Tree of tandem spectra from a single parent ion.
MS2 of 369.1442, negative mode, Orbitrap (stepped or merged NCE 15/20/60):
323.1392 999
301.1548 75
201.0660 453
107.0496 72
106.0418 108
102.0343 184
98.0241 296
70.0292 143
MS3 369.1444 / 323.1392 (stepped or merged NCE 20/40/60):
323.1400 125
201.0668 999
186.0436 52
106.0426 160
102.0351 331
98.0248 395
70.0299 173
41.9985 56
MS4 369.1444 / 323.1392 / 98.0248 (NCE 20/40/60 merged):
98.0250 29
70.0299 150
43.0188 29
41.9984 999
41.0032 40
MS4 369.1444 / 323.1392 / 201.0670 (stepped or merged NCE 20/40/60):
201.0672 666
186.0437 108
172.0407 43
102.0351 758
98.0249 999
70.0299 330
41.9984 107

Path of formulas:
C20H21N2O5-, minus CH2O2 gives C19H19N2O3-, minus C15H15NO gives C4H4NO2-
C20H21N2O5-, minus CH2O2 gives C19H19N2O3-, minus C8H10O gives C11H9N2O2-
- Which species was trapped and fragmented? [M+HCOO]-
- Chemical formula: C19H20N2O3
- Connectivity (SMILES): COc1ccc(CC(C)(O)CNC(=O)c2cccc(C#N)c2)cc1
